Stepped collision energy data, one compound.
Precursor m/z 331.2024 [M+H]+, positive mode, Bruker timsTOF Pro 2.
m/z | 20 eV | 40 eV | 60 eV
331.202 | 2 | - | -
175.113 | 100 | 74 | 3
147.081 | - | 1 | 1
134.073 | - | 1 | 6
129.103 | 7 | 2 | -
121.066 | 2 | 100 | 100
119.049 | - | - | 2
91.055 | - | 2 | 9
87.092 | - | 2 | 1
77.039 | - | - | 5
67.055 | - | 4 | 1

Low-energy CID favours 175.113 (C12H15O+), whereas high-energy CID favours 121.066 (C8H9O+).
Chemical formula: C19H26N2O3
SMILES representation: COc1ccc(C2(C(=O)N3CCN(C(C)=O)CC3)CCCC2)cc1
Identity: 1-{4-[1-(4-methoxyphenyl)cyclopentanecarbonyl]piperazin-1-yl}ethan-1-one
